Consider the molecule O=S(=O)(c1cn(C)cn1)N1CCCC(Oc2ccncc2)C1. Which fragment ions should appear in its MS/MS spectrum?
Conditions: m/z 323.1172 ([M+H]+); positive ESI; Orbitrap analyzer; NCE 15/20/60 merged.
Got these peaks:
ABUNDANT: [163.017 / 228.080 [C9H14N3O2S+]]
LESS ABUNDANT: [42.034 [C2H4N+] / 83.073 [C5H9N+] / 113.016 / 174.033 [C5H8N3O2S+]]
LOW ABUNDANCE: [68.049 [C4H6N+] / 82.065 [C5H8N+]]
